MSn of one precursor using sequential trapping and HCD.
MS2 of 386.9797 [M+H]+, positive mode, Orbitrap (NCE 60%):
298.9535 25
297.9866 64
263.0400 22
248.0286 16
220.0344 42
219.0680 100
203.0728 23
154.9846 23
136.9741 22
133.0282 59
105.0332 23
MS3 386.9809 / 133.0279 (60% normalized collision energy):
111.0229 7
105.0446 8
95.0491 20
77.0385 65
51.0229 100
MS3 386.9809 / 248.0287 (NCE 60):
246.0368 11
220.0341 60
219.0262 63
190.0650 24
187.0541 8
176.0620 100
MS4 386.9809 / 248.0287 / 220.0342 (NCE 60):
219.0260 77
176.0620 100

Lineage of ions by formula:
C17H12BrN2O2S+, minus C9H7BrN2S gives C8H5O2+
Determine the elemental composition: C17H11BrN2O2S. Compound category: Organoheterocyclic compounds > Benzofurans > Benzofuranones. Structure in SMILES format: O=C1OC(Nc2nc(-c3cccc(Br)c3)cs2)c2ccccc21.
